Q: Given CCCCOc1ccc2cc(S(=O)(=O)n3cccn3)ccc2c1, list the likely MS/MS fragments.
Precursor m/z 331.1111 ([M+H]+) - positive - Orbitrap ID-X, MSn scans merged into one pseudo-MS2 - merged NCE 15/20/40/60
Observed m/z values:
mz = 115.0541, 263.0733, 171.0551, 199.1115, 161.0595, 159.0439, 131.0489, 215.1065, 227.1178, 91.0540, 103.0540, 143.0490, 147.0438, 65.0384, 217.1222, 57.0698, 119.0489, 89.0384, 142.0412, 77.0384
Relative = 1.00, 0.85, 0.64, 0.64, 0.51, 0.51, 0.45, 0.29, 0.23, 0.19, 0.17, 0.16, 0.16, 0.14, 0.14, 0.12, 0.09, 0.08, 0.07, 0.04
